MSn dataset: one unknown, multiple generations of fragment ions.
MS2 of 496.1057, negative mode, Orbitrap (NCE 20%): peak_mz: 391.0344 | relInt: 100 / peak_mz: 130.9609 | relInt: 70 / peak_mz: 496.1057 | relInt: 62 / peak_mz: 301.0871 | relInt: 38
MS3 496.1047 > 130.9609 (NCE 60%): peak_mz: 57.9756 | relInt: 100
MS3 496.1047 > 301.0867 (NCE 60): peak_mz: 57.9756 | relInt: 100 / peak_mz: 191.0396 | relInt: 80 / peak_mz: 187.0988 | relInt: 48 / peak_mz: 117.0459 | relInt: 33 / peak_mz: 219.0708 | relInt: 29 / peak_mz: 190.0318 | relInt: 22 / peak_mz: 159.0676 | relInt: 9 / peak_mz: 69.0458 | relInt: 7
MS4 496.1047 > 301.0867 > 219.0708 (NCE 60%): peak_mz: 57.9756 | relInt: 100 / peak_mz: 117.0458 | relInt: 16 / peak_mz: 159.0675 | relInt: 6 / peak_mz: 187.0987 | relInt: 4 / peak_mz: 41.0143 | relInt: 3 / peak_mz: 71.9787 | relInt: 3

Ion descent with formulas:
C22H22N7OS3- -(C20H21N4OS)-> C2HN3S2-
Adduct	[M-H]-
Formula	C22H23N7OS3
Smiles	CCn1c(SCC(=O)Nc2nnc(SCc3cccc(C)c3)s2)nnc1-c1ccc(N)cc1
